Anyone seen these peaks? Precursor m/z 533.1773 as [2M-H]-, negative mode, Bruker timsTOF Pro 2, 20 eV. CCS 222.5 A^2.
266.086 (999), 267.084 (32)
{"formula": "C13H17NO3S"}
